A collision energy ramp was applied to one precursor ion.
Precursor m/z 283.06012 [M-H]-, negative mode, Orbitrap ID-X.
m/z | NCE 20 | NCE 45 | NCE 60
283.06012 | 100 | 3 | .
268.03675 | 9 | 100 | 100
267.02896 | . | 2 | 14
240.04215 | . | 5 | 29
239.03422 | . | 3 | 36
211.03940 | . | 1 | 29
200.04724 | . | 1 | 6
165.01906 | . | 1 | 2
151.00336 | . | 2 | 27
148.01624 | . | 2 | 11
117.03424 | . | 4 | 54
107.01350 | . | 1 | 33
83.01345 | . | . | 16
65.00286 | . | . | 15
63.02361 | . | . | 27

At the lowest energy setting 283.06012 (C16H11O5-) is the base peak; at the highest, 268.03675 (C15H8O5-) is.
Question: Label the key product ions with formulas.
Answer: 268.03675 C15H8O5-; 267.02896 C15H7O5-; 240.04215 C14H8O4-; 239.03422 C14H7O4-; 151.00336 C7H3O4-; 148.01624 C8H4O3-; 117.03424 C8H5O-; 63.02361 C5H3-
Question: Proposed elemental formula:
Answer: C16H12O5
Question: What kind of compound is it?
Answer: O-methylated flavonoids
Question: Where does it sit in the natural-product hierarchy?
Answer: Shikimates and Phenylpropanoids; Flavonoids; Flavones
Question: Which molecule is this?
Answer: Genkwanin
Question: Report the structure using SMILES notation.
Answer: c1c(OC)cc2oc(-c3ccc(O)cc3)cc(=O)c2c1O
Question: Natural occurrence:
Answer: Salvia rosmarinus, Daphne genkwa, Salvia yosgadensis, Salvia stenophylla and 88 more
